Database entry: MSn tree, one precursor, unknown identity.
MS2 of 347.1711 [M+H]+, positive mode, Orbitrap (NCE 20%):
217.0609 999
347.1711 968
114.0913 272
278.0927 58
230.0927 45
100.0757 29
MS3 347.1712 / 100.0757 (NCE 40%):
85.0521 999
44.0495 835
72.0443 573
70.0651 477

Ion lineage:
C17H23N4O4+, minus C12H13N3O3 gives C5H10NO+
{"formula": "C17H22N4O4", "smiles": "CCn1c(=O)c(=O)[nH]c2cc(C(=O)NCC3CN(C)CCO3)ccc21"}
